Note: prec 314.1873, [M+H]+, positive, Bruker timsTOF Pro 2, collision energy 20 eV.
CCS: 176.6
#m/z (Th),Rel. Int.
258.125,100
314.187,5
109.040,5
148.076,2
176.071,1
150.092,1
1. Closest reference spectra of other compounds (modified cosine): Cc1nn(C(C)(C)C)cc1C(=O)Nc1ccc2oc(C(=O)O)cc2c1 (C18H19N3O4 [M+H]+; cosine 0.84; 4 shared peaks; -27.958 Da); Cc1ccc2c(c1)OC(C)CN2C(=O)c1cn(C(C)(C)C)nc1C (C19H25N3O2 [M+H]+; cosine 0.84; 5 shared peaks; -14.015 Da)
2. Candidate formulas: C13H26F3N3S (+0.2 ppm), C18H23N3O2 (+3.2 ppm), C12H25F2N3O4 (-4.1 ppm); 26 CHNOPSFCl formulas within 10 ppm
3. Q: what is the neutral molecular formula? C18H23N3O2
4. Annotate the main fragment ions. 258.125 C14H16N3O2+, 109.040 C5H5N2O+
5. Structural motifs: amide; benzene ring; pyrazole
6. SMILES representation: Cc1ccc2c(c1)OCCN2C(=O)c1cnn(C(C)(C)C)c1C
